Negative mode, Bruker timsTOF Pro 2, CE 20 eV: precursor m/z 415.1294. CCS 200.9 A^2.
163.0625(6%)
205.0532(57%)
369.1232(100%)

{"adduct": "[M+HCOO]-", "formula": "C18H19ClN6O", "rdbe": "12", "name": "9-chloro-N-{[1-(prop-2-en-1-yl)-1H-1,2,3-triazol-4-yl]methyl}-1H,2H,3H,4H-pyrazino[1,2-a]indole-2-carboxamide", "smiles": "C=CCn1cc(CNC(=O)N2CCn3c(cc4c(Cl)cccc43)C2)nn1"}
